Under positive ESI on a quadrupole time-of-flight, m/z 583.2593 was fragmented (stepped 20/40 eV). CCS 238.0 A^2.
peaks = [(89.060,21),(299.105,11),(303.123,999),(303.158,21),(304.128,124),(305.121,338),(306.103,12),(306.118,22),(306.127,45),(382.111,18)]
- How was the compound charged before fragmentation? [2M+Na]+
- Elemental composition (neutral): C15H21ClN2O
- What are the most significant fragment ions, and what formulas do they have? 303.123 C15H21ClN2NaO+
